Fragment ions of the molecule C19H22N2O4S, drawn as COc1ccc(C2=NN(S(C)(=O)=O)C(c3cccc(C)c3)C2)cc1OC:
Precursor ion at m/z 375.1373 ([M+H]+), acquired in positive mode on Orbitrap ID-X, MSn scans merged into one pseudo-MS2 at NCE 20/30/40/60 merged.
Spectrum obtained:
| m/z | rel. int. | ion |
|---|---|---|
| 296.1520 | 999 | C18H20N2O2+ |
| 295.1440 | 446 | C18H19N2O2+ |
| 205.0970 | 291 | C11H13N2O2+ |
| 178.0861 | 258 | C10H12NO2+ |
| 164.0704 | 255 | C9H10NO2+ |
| 179.0940 | 249 | C10H13NO2+ |
| 375.1367 | 176 | C19H23N2O4S+ |
| 133.0884 | 153 | C9H11N+ |
| 279.1128 | 127 | C17H15N2O2+ |
| 148.0755 | 79 | C9H10NO+ |
| 42.0338 | 79 | C2H4N+ |
| 251.1177 | 62 | C16H15N2O+ |
| 190.0735 | 58 | C10H10N2O2+ |
| 172.0630 | 57 |  |
| 189.0659 | 54 | C10H9N2O2+ |
| 120.0806 | 52 | C8H10N+ |
